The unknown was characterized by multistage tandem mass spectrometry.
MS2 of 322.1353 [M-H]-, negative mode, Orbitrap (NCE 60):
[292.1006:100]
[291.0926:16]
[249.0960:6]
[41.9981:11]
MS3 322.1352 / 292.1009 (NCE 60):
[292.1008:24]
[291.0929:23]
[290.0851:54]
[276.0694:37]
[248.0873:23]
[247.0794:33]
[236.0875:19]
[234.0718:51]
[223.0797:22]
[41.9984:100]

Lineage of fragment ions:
C19H17FN3O-, minus CH4N gives C18H13FN2O-
FORMULA: C19H18FN3O
SMILES: CNCc1ccc(-c2[nH]c3cc(F)cc4c3c2CCNC4=O)cc1
NAME: Rucaparib
